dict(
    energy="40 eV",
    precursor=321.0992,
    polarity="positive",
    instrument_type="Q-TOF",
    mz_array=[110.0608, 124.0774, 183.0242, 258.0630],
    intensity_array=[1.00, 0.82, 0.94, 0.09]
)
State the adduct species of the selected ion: [M+H]+
Mass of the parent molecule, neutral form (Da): 320.0928
Formula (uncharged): C16H17ClN2O3
Which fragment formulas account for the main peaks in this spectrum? 124.0774 C7H10NO+, 110.0608 C6H8NO+
Which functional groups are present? methoxy, secondary amine, benzene ring, pyridine, aryl chloride
Structural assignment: COc1ccc(CNCc2cc(Cl)c3c(c2)OCCO3)cn1
